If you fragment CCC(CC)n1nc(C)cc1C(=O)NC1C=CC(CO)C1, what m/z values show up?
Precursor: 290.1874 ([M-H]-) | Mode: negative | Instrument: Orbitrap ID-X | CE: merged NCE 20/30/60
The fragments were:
41.9981:57 [CNO-] | 72.0086:5 | 81.0453:40 [C4H5N2-] | 110.0972:3 | 143.0610:3 [C9H7N2-] | 194.1291:55 [C10H16N3O-] | 290.1870:100 [C16H24N3O2-]
